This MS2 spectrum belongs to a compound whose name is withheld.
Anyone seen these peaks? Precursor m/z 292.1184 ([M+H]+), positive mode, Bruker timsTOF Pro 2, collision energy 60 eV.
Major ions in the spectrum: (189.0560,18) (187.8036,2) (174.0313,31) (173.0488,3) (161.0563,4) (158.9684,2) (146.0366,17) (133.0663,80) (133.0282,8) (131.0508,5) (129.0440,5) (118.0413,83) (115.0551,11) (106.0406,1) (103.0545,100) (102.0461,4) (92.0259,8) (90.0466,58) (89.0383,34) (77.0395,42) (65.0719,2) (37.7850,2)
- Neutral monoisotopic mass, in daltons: 291.1107
- Give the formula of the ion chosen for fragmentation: C15H18NO5+
- Which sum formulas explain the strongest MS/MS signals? 189.0560 C11H9O3+; 174.0313 C10H6O3+; 146.0366 C9H6O2+; 133.0663 C9H9O+; 118.0413 C8H6O+; 115.0551 C9H7+; 103.0545 C8H7+; 77.0395 C6H5+
- Marker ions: 77.0395 = phenyl
- Molecular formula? C15H17NO5
- Note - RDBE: 8
- Which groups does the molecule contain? ester, amide, methoxy, benzene ring, furan
- Molecular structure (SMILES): COC(=O)C(C)NC(=O)c1oc2c(OC)cccc2c1C
